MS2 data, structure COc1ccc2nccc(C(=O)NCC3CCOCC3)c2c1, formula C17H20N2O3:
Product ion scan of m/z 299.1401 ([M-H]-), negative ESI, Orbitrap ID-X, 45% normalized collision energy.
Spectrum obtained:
128.0498	100	C9H6N-
158.0602	90	C10H8NO-
144.0446	17	C9H6NO-
130.0654	15	C9H8N-
143.0368	9	C9H5NO-
201.0776	7
